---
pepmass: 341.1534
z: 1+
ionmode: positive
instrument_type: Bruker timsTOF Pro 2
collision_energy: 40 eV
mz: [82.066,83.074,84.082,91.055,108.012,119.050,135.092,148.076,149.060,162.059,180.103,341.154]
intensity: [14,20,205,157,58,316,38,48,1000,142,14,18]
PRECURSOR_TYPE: [M+H]+. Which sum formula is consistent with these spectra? C16H24N2O4S. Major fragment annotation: 162.059 C6H12NO2S+, 149.060 C9H9O2+, 148.076 C9H10NO+, 119.050 C8H7O+, 108.012 C2H6NO2S+, 91.055 C7H7+, 84.082 C5H10N+. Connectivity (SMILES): COC(=O)c1ccccc1CN(C)C1CCN(S(C)(=O)=O)CC1.
